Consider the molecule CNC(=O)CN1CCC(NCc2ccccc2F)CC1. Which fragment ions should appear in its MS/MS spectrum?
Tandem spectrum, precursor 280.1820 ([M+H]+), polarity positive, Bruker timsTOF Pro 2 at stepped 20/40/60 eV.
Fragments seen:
- large [> 30 %]: 96.082, 155.119, 280.182
- medium [5–30 %]: 84.082, 101.072, 109.046, 124.077
- small [≤ 5 %]: 178.103, 221.146
